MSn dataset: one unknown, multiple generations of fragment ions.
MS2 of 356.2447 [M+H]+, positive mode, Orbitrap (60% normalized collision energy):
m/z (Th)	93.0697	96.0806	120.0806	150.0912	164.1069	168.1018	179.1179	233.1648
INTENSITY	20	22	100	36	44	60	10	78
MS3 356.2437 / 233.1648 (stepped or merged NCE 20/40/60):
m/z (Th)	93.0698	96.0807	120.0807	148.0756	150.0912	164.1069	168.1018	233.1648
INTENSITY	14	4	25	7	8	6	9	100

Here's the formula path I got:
C20H30N5O+, minus C6H9N3 gives C14H21N2O+
Q: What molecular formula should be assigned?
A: C20H29N5O
Q: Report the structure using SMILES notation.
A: COc1c(C)cnc(CN2CCCC(N(C)c3ncc(C)cn3)C2)c1C
